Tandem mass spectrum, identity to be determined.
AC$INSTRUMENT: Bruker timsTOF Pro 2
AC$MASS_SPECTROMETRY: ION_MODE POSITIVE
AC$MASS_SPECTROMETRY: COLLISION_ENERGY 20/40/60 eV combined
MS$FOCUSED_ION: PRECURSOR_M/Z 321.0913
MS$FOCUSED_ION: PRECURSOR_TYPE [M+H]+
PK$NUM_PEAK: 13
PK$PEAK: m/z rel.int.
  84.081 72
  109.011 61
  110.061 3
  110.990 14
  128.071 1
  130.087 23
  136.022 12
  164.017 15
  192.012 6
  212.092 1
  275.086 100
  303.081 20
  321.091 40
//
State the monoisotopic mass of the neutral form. 320.0831
Give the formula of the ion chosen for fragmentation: C15H17N2O4S+
Determine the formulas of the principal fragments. 275.086 C14H15N2O2S+; 130.087 C6H12NO2+; 84.081 C5H10N+
Determine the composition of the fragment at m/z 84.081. C5H10N+
Neutral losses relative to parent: CH2O2 (formic acid (or H2O + CO)) to 275.086
Motif-indicating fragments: 84.081 = tetrahydropyridinium (piperidine type)
What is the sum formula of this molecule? C15H16N2O4S
RDB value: 9
Groups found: carboxylic acid, amide, piperidine, thiophene
Proposed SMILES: O=C(O)C1CCCCN1C(=O)Cc1coc(-c2cccs2)n1
